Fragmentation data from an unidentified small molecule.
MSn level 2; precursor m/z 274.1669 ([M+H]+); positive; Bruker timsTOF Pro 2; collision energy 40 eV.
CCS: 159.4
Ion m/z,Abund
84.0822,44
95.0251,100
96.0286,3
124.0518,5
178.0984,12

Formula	C14H19N5O
Smiles	O=C(c1cc[nH]n1)N1CCCC(n2nc(C)cc2C)C1
